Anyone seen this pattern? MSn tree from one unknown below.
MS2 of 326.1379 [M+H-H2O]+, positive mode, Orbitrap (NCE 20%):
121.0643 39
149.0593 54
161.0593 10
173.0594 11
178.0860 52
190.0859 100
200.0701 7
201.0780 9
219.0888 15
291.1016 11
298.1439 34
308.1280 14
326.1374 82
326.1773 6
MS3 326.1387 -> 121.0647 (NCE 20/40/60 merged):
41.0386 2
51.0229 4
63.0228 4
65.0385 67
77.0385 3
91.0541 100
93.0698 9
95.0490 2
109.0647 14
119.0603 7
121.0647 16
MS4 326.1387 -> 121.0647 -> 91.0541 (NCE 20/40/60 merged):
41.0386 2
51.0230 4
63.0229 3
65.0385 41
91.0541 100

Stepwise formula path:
C19H20NO4+ -(C11H11NO3)-> C8H9O+ -(CH2O)-> C7H7+
Question: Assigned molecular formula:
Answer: C19H21NO5
Question: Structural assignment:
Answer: Cc1ccccc1OCC(=O)NCC(C)(O)c1ccc2c(c1)OCO2
